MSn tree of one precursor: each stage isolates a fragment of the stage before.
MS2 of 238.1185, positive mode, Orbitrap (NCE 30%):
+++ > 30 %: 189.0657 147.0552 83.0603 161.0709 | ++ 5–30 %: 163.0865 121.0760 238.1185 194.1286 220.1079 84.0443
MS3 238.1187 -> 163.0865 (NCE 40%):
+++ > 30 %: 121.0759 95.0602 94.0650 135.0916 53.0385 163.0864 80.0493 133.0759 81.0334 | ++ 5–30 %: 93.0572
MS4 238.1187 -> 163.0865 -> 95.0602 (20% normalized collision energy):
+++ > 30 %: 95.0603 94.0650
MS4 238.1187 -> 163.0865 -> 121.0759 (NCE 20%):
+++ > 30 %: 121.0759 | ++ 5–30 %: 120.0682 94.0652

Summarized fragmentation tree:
C11H16N3O3+ -(C2H5NO2)-> C9H11N2O+ -(C4H4O)-> C5H7N2+
C11H16N3O3+ -(C2H5NO2)-> C9H11N2O+ -(C2H2O)-> C7H9N2+
1. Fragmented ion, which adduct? [M+H]+
2. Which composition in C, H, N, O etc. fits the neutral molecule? C11H15N3O3
3. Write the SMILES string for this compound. O=C(O)C1CCC(=O)N(C)C1c1ccnn1C
